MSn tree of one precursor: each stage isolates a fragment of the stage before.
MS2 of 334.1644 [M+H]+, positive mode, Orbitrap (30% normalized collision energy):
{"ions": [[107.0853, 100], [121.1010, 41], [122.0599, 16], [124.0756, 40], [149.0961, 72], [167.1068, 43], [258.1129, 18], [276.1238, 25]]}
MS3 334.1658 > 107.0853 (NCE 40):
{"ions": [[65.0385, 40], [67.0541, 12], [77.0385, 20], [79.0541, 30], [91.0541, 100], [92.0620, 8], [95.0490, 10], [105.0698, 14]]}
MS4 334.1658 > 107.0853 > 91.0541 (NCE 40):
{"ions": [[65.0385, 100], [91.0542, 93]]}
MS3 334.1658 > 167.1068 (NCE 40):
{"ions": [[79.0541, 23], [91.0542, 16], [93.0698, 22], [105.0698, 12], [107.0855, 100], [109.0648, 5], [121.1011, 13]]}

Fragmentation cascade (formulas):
C18H24NO5+ -(C10H13NO5)-> C8H11+ -(CH4)-> C7H7+
C18H24NO5+ -(C8H9NO3)-> C10H15O2+
1. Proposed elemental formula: C18H23NO5
2. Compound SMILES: O1C(=O)CC(C(=O)Nc2ccc(OC)cc2)C12CCOC(C)(C)C2
